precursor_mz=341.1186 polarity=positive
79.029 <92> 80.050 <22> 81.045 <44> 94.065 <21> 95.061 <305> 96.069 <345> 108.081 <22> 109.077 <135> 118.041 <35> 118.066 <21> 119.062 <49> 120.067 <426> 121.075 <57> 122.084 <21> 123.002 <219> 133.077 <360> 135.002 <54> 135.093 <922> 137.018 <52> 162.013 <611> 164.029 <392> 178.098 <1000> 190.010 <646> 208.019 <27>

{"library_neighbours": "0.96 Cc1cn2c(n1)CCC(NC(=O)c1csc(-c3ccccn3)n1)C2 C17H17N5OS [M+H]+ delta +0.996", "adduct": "[M+H]+", "candidate_formulas": "C14H25ClO5S (+0.6 ppm), C10H15F3N6O4 (+1.9 ppm), C16H16N6OS (+2.0 ppm); 82 CHNOPSFCl formulas within 10 ppm", "formula": "C16H16N6OS", "fragments": "190.010 C8H4N3OS+, 178.098 C9H12N3O+, 162.013 C7H4N3S+, 135.093 C8H11N2+, 120.067 C7H8N2+", "smiles": "Cc1cn2c(n1)CCC(NC(=O)c1csc(-c3ncccn3)n1)C2", "instrument": "Bruker timsTOF Pro 2", "collision_energy": "60 eV", "ccs": "184.1"}
